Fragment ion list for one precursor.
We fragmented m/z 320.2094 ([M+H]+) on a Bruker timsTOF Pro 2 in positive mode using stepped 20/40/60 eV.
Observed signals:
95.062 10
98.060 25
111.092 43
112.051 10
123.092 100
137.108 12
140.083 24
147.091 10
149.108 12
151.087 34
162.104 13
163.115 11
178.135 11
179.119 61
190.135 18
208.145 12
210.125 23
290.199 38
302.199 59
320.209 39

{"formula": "C16H25N5O2", "smiles": "CCCc1nc(CNC2CCOC2c2c(C)nn(C)c2C)no1"}
